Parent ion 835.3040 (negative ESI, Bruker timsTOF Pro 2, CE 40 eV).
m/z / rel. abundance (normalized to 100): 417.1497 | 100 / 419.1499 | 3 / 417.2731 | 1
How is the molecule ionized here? [2M-H]-
Suggest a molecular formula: C21H26N2O5S
